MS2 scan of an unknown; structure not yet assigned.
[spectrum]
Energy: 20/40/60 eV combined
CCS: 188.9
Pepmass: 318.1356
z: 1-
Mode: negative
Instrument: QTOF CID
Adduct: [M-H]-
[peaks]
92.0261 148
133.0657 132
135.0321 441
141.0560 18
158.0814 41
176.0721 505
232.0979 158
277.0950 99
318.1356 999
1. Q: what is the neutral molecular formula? C17H21NO5
2. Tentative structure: C=CCOc1ccc(C(=O)NC2(CC(=O)O)CCOCC2)cc1
